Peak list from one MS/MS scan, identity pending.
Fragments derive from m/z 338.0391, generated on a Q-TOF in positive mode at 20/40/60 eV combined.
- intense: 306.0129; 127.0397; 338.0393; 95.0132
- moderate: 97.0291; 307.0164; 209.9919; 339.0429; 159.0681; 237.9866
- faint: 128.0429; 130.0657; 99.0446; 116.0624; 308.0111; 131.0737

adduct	[M+H]+
neutral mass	337.0314
neutral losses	CH4O (methanol) to 306.0129
formula	C15H16BrNO3
rdbe	8
smiles	COC(=O)C1(C(=O)N2CCc3ccc(Br)cc3C2)CC1
